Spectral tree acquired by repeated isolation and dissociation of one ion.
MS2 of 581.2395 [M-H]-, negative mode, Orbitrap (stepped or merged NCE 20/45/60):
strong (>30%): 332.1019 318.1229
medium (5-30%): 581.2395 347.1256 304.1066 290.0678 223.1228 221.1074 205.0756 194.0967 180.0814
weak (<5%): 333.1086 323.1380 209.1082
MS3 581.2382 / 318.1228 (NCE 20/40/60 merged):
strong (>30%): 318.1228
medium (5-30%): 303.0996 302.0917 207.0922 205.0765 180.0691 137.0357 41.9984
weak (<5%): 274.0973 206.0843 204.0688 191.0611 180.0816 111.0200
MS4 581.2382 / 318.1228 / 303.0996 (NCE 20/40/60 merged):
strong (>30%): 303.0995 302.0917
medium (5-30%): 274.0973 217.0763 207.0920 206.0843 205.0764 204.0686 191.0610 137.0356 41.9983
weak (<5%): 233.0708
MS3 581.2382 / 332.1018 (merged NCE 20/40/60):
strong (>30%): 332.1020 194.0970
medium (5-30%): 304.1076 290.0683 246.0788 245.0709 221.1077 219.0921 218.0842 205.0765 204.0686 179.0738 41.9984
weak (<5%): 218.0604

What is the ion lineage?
C33H33N4O6-, minus C14H17NO4 gives C19H16N3O2-, minus CH3 gives C18H13N3O2-
C33H33N4O6-, minus C17H17N2 gives C16H16N2O6-
{"formula": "C33H34N4O6", "smiles": "OC12c3ccccc3N3C(C)(C)C(CO)C31N1C(=O)C3=Cc4c([nH]c5ccccc45)C(C)(C)C=CN3C(=O)C1(O)C2OC", "name": "Okaramine D", "reported_from": "Penicillium simplicissimum"}
